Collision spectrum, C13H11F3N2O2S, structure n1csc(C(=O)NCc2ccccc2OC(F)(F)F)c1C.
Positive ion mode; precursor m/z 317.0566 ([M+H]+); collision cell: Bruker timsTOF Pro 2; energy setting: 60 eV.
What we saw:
- big peaks (>30%): 73.011,100.022 [C4H6NS+],109.045
- mid-size peaks (5-30%): 70.995,83.029,99.013 [C4H5NS+],102.017
- small peaks (<5%): 75.007,98.006 [C4H4NS+],126.001 [C5H4NOS+]
